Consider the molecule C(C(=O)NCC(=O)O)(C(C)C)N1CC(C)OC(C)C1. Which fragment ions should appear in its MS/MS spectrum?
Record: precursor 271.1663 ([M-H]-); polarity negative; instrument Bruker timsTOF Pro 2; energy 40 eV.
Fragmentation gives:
74.025|973[C2H4NO2-] 84.082|42[C5H10N-] 95.038|51[C5H5NO-] 112.075|126[C6H10NO-] 114.092|138[C6H12NO-] 117.056|42 123.069|33[C7H9NO-] 126.079|48[C6H10N2O-] 136.077|37[C8H10NO-] 137.072|72[C7H9N2O-] 138.091|28[C8H12NO-] 141.103|999[C7H13N2O-] 167.118|24[C9H15N2O-] 183.153|34 227.179|50
